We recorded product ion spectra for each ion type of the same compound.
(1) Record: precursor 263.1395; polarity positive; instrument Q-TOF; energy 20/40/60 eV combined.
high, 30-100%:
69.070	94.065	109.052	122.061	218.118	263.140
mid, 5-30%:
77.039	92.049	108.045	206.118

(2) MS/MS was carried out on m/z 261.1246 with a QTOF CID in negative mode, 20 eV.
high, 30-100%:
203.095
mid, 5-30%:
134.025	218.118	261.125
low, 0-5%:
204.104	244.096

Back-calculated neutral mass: 262.1322 from 263.1395 as [M+H]+, 262.1319 from 261.1246 as [M-H]-.
1. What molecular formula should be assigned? C14H18N2O3
2. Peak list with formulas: from the [M-H]- precursor, 218.118 C13H16NO2-, 203.095 C12H13NO2-, 134.025 C7H4NO2-
3. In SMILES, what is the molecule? NC(=O)COc1ccc(NC(=O)C2CCCC2)cc1
4. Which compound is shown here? N-[4-(carbamoylmethoxy)phenyl]cyclopentanecarboxamide
